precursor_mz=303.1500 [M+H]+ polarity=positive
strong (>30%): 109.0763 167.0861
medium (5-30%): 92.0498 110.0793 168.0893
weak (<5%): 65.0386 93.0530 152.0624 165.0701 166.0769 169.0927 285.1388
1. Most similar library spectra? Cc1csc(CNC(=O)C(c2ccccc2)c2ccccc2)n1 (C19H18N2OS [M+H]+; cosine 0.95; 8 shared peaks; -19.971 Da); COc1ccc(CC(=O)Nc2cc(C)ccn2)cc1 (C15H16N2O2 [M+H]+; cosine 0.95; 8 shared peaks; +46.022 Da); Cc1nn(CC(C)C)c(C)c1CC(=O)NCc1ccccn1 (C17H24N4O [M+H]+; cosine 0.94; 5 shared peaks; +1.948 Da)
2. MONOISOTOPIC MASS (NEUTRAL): 302.1419
3. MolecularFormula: C20H18N2O
4. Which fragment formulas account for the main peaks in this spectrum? 167.0861 C13H11+; 109.0763 C6H9N2+; 92.0498 C6H6N+
5. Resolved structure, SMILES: c1c(C)ccnc1NC(=O)Cc1ccc(-c2ccccc2)cc1
6. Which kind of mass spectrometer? Bruker timsTOF Pro 2
7. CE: 40 eV
8. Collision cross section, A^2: 179.6
